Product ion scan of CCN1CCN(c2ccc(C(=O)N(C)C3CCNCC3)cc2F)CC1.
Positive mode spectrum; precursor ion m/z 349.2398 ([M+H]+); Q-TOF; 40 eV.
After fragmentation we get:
{(112.099 0.03) [C6H12N2+] (123.025 0.14) [C7H4FO+] (164.050 0.05) [C9H7FNO+] (178.090 0.02) [C10H11FN2+] (235.125 1.00) [C13H16FN2O+]}
